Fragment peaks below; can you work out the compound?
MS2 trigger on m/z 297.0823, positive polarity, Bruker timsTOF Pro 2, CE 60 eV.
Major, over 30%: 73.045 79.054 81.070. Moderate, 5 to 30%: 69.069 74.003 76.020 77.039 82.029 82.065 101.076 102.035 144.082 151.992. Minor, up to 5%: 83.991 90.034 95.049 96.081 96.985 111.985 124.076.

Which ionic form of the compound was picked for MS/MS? [M+H]+
Calculated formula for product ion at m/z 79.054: C6H7+
Which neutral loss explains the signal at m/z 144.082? C5H3N3OS
State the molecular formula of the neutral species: C12H13FN4O2S
What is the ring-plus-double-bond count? 8
What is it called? 4-fluoro-4-methyl-1-[5-(1,3-thiazol-4-yl)-1,3,4-oxadiazole-2-carbonyl]piperidine
Predicted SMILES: CC1(F)CCN(C(=O)c2nnc(-c3cscn3)o2)CC1
